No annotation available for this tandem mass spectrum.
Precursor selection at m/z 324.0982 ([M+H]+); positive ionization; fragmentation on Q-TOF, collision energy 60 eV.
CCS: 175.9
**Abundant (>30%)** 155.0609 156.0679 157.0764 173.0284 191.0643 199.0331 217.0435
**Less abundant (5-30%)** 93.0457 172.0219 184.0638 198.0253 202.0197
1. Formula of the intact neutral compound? C15H15F2N3OS
2. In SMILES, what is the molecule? Cc1cc(-c2ncccc2NC(=O)NC2CC(F)(F)C2)cs1
